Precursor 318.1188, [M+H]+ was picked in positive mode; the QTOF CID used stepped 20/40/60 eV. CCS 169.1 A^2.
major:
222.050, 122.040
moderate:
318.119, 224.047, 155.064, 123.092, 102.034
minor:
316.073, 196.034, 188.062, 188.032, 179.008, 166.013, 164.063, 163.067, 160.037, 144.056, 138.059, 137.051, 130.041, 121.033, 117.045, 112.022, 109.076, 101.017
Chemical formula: C15H16FN5S
Proposed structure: Cc1cc(C)n(CCSc2nnc(-c3ccccc3F)[nH]2)n1
